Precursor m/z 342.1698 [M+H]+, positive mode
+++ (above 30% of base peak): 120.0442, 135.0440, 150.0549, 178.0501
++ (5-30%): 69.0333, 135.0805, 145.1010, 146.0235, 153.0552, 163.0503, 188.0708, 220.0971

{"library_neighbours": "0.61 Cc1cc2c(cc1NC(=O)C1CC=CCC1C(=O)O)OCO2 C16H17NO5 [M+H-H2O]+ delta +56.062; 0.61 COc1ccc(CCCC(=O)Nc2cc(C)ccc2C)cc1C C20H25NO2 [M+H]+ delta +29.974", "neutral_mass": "341.1627", "candidate_formulas": "C20H23NO4 (-0.5 ppm), C10H21F2N7O4 (+0.6 ppm), C14H29Cl2N3O2 (-3.4 ppm), C10H25Cl2N9 (+4.5 ppm); 22 CHNOPSFCl formulas within 5 ppm", "formula": "C20H23NO4", "smiles": "COC(=O)c1cccc(NC(=O)CCCOc2ccc(C)cc2C)c1", "instrument": "Orbitrap ID-X", "collision_energy": "60% (normalized)"}
